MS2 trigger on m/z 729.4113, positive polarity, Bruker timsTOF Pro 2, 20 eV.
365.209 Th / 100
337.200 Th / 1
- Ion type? [2M+H]+
- Monoisotopic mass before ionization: 364.2012
- What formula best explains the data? C20H24N6O
- Annotated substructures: amide, benzene ring, piperidine, pyrazole
- Report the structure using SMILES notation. Cc1cccc(-n2nnc(C(=O)N3CCCC(c4cc(C)n[nH]4)C3)c2C)c1
